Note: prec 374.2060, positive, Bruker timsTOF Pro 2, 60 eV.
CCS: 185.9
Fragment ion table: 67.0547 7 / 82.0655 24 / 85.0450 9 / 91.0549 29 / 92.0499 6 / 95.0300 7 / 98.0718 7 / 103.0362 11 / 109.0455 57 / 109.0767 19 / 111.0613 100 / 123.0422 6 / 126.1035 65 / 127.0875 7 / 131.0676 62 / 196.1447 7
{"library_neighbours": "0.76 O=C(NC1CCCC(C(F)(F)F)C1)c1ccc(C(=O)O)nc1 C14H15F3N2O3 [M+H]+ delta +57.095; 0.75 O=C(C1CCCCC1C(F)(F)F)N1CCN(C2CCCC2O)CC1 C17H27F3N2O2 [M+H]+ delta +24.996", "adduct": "[M+H]+", "formula": "C18H26F3N3O2", "fragments": "131.0676 C7H9F2+; 126.1035 C6H12N3+; 103.0362 C5H5F2+; 85.0450 C5H6F+; 82.0655 C5H8N+", "smiles": "CC(C)c1nc(C2CCN(C(=O)C3CCCCC3C(F)(F)F)CC2)no1"}
